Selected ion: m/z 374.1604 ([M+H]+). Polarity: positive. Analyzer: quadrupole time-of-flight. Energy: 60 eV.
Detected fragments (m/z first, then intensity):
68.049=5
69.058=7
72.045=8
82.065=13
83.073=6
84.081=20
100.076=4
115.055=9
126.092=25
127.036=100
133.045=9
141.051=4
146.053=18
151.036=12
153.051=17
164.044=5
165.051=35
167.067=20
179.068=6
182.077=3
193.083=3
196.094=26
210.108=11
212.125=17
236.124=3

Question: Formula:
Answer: C18H25F2NO3S
Question: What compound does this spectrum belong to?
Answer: 1-{4-[(3,4-difluorophenyl)methyl]piperidin-1-yl}-2-(2-methylpropanesulfonyl)ethan-1-one
Question: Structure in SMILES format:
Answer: CC(C)CS(=O)(=O)CC(=O)N1CCC(Cc2ccc(F)c(F)c2)CC1
